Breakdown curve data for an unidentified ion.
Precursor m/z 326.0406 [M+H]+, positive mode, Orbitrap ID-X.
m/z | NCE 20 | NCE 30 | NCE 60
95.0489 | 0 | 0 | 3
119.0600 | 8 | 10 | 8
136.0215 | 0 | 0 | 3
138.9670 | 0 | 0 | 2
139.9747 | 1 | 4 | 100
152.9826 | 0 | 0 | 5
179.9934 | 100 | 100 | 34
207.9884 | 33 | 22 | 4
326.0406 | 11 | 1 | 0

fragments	179.9934 C8H6NS2+
formula	C16H11N3OS2
smiles	n1oc(Cc2nc(-c3cccs3)cs2)nc1-c1ccccc1
